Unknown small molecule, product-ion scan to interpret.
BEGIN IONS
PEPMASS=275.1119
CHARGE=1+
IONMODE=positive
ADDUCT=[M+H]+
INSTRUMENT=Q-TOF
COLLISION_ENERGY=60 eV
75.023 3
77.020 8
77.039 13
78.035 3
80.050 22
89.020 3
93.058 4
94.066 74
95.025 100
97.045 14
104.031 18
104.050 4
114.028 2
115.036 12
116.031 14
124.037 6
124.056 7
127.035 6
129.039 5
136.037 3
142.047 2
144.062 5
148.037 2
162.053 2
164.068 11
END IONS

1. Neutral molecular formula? C11H13F3N4O
2. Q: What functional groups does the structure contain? amide, secondary amine, piperidine, pyrrolidine, pyrazole, trifluoromethyl
3. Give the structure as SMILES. O=C(NCC12CNCC1(C(F)(F)F)C2)c1ccn[nH]1
